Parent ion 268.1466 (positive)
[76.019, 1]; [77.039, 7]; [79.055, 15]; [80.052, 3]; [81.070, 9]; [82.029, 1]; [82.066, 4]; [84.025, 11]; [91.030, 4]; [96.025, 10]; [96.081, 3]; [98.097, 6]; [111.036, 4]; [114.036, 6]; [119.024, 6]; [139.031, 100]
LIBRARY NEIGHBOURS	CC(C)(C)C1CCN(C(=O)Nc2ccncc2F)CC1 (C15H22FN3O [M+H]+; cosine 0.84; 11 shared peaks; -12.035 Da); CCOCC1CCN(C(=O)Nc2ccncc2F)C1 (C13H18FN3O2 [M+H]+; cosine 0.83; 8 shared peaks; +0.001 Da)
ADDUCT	[M+H]+
NEUTRAL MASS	267.1383
CANDIDATE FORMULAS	C15H22ClNO (+1.2 ppm), C11H23FNO3P (-2.4 ppm), C13H18FN3O2 (+3.8 ppm), C13H21N3OS (-4.5 ppm), C16H17N3O (+8.1 ppm); 11 CHNOPSFCl formulas within 10 ppm
FORMULA	C13H18FN3O2
PRECURSOR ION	C13H19FN3O2+
SMILES	COCC1CCN(C(=O)Nc2ccncc2F)CC1
NAME	N-(3-fluoropyridin-4-yl)-4-(methoxymethyl)piperidine-1-carboxamide
INSTRUMENT	Bruker timsTOF Pro 2
COLLISION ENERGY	60 eV
